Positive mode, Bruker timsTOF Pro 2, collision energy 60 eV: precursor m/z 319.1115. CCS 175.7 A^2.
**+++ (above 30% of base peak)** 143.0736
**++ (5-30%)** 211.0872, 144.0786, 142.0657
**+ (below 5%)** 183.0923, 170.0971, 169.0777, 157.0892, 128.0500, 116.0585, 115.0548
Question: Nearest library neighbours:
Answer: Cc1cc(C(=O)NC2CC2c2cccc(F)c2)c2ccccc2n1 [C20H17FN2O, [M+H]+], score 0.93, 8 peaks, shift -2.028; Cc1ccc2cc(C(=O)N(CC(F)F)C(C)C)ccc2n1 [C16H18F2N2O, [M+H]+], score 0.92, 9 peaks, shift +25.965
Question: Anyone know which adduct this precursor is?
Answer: [M+H]+
Question: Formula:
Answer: C16H18N2O3S
Question: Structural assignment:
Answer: CSCCC(NC(=O)c1cc(C)nc2ccccc12)C(=O)O
